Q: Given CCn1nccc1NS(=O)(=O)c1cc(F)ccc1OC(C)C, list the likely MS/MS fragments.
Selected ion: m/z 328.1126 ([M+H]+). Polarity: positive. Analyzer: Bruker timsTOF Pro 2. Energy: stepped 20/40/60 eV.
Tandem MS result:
MZ | norm. int. %
----- | -----
328.1134 | 9
286.0664 | 100
217.0463 | 4
112.0873 | 100
84.0560 | 31
83.0485 | 50
CCS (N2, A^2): 172.4
